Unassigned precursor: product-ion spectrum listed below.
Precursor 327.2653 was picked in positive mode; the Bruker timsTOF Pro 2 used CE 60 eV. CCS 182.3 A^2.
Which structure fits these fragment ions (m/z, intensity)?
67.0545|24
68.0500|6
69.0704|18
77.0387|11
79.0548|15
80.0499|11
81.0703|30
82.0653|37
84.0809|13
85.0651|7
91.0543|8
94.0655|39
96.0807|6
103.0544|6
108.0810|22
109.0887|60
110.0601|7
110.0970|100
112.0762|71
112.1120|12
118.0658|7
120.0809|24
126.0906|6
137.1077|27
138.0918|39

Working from [M+H]+: M = 327.2653 - 1.0073 = 326.2580 Da.
Even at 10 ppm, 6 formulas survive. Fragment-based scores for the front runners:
C18H34N2O3 +3.3 ppm, 91%
C16H31FN6 -4.3 ppm, 78%
C23H34O -9.0 ppm, 20%
The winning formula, C18H34N2O3, shows a +3.3 ppm deviation and RDBE 3.
What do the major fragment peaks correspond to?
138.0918 C8H12NO+, loss of C10H23NO2
112.0762 C6H10NO+, loss of C12H25NO2
110.0970 C7H12N+, loss of C11H23NO3
109.0887 C7H11N+, loss of C11H24NO3
94.0655 C6H8N+, loss of C12H27NO3
Bond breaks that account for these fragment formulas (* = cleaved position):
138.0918 *CCN1CCC(C(*)=O)CC1
112.0762 *C(=O)NC(C)C(C)C
110.0970 *CCN1CCC(*)CC1
109.0887 *CCN1CCC(*)CC1
We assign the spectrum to N-(3-methylbutan-2-yl)-1-{2-[(oxolan-2-yl)methoxy]ethyl}piperidine-4-carboxamide, formula C18H34N2O3, SMILES CC(C)C(C)NC(=O)C1CCN(CCOCC2CCCO2)CC1.
